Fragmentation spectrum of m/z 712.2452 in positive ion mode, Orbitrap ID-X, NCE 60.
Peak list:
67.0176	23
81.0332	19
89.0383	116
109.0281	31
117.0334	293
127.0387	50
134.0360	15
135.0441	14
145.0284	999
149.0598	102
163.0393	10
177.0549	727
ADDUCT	[M+NH4]+
NEUTRAL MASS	694.2109
DIAGNOSTIC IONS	177.0549 = feruloyl acylium
FORMULA	C32H38O17
CLASS	Phenylpropanoids and polyketides > Cinnamic acids and derivatives > Hydroxycinnamic acids and derivatives
SMILES	COc1cc(C=CC(=O)OCC2OC(CO)(OC3OC(CO)C(O)C(O)C3O)C(OC(=O)C=Cc3ccc(O)c(OC)c3)C2O)ccc1O
NAME	helonioside A
